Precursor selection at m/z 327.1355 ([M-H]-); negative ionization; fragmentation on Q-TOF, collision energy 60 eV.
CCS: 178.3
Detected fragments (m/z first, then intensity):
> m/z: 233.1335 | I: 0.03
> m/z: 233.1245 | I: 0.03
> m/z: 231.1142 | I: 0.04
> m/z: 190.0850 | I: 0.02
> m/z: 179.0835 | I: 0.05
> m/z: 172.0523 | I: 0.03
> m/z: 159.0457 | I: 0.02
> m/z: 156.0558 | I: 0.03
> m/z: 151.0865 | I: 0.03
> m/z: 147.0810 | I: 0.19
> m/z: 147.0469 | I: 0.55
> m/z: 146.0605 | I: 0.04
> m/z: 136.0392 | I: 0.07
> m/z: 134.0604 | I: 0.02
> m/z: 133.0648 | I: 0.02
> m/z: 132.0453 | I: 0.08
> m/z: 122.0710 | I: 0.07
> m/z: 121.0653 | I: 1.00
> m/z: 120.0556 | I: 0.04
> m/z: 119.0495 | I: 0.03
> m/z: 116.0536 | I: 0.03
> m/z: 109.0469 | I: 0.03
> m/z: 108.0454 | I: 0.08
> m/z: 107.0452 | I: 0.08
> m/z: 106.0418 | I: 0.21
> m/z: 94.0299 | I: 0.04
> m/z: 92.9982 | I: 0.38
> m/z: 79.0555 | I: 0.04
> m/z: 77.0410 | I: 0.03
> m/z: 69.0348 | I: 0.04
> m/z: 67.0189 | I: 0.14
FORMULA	C18H20N2O4
SMILES	Cc1ccc(CC(=O)N2CCN(C(=O)c3ccco3)CC2)cc1O
